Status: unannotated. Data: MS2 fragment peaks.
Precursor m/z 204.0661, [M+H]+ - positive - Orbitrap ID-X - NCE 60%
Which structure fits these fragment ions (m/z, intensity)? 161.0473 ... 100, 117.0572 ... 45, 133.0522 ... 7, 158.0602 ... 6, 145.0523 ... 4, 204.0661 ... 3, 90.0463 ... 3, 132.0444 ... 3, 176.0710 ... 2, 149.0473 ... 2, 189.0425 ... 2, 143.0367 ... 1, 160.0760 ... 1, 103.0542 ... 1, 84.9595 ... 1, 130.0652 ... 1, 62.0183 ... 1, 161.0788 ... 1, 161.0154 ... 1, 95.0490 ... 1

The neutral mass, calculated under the [M+H]+ assumption, is 204.0661 - 1.0073 = 203.0588 Da.
My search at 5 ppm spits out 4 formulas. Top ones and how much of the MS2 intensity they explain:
C8H10FNO4 -2.8 ppm, 3%
C11H9NO3 +2.9 ppm, 98%
C9H11F2NS +3.9 ppm, 28%
Discriminating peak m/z 161.0473: C11H9NO3 explains as C9H7NO2+; C9H11F2NS has no candidate.
Assigned: C11H9NO3; ppm error +2.9; rings + double bonds 8.
Explained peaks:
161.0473 C9H7NO2+, loss of C2H3O
158.0602 C10H8NO+, loss of formic acid (or H2O + CO) (CH2O2)
145.0523 C9H7NO+, loss of C2H3O2
117.0572 C8H7N+, loss of C3H3O3
Fragment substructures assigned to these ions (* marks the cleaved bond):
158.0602 *c1ccnc2ccc(OC)cc12
145.0523 *Oc1ccc2nccc(*)c2c1
Verdict: Quininic acid, formula C11H9NO3, SMILES COc1ccc2nccc(C(=O)O)c2c1.
